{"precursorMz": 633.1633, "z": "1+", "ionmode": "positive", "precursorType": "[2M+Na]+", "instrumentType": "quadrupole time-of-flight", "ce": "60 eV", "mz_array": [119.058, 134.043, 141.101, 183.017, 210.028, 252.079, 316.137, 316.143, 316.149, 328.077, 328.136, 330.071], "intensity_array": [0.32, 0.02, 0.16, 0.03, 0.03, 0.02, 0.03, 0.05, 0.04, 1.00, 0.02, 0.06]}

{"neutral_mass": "305.0868", "formula": "C11H19N3O3S2", "fragments": "119.058 C5H8N2Na+", "rdbe": "4", "smiles": "Cc1nc(S(=O)(=O)N2CCS(=O)C(C)(C)C2)cn1C"}
